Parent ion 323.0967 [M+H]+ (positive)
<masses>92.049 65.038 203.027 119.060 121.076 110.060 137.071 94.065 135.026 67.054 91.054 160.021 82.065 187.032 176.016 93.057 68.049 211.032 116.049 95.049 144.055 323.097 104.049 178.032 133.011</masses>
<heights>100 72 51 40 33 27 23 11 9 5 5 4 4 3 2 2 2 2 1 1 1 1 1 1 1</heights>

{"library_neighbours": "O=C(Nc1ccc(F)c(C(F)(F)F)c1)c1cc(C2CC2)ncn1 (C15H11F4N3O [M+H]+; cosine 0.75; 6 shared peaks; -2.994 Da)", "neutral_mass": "322.0888", "candidate_formulas": "C17H20ClO2P (+1.5 ppm), C17H14N4OS (+1.8 ppm), C15H19N2O2PS (-3.3 ppm), C15H16FN2O3P (+3.6 ppm), C9H18F4N4S2 (-4.6 ppm); 33 CHNOPSFCl formulas within 5 ppm", "formula": "C17H14N4OS", "fragments": "203.027 C10H7N2OS+, 187.032 C10H7N2S+, 160.021 C9H6NS+, 121.076 C7H9N2+, 119.060 C7H7N2+", "smiles": "O=C(Nc1nc(-c2ccccc2)cs1)c1cc(C2CC2)ncn1", "instrument": "Orbitrap ID-X", "collision_energy": "60% (normalized)"}
